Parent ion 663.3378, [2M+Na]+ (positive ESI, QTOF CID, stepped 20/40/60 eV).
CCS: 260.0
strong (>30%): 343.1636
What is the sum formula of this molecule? C17H24N2O4
MS2 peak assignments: 343.1636 C17H24N2NaO4+
